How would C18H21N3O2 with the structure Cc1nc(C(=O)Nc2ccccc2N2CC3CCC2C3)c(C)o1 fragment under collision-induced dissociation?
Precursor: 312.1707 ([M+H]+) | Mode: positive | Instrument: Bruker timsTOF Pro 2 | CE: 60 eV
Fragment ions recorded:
Mass	159.0924	155.0611	145.0769	124.0400	119.0610	82.0297	81.0709	79.0552
Intensity	13	15	18	100	14	64	11	16
CCS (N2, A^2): 172.9
